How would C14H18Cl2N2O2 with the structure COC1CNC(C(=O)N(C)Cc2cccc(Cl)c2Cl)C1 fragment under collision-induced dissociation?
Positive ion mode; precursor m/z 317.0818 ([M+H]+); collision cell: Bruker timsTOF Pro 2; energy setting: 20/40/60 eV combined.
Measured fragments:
- large (over 30%): 100.0766, 190.0193, 158.9769, 317.0828
- medium (5 to 30%): 68.0507
- small (up to 5%): 123.0004
